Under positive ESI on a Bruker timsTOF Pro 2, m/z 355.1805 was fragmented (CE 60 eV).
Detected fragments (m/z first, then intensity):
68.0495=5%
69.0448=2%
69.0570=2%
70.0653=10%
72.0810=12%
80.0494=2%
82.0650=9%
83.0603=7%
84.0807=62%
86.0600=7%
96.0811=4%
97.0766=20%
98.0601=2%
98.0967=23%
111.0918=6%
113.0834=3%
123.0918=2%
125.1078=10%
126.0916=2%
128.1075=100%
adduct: [M+H]+
formula: C16H26N4O3S
groups: tertiary amine; sulfonamide; pyridine; piperazine; morpholine
name: 4-{2-[4-(pyridine-3-sulfonyl)piperazin-1-yl]propyl}morpholine
smiles: CC(CN1CCOCC1)N1CCN(S(=O)(=O)c2cccnc2)CC1
